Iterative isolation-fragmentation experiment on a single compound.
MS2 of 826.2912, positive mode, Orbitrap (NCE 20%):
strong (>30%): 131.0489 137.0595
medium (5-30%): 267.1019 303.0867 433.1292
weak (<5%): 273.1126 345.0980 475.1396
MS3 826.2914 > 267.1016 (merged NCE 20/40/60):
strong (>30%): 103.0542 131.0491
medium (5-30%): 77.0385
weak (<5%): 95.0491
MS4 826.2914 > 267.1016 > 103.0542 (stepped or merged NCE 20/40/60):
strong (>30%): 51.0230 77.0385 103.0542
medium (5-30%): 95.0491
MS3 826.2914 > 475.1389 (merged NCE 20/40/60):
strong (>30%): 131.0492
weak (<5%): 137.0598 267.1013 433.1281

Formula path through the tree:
C41H48NO17+ -(C24H33NO14)-> C17H15O3+ -(C9H8O3)-> C8H7+
C41H48NO17+ -(C14H25NO9)-> C27H23O8+
{"adduct": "[M+NH4]+", "formula": "C41H44O17", "class": "Lipids and lipid-like molecules > Prenol lipids > Terpene glycosides", "smiles": "O=C(C=Cc1ccccc1)OCC=C1C(OC2OC(CO)C(O)C(O)C2O)OC=C(C(=O)OCCc2ccc(O)c(O)c2)C1CC(=O)OCCc1ccc(O)c(O)c1"}
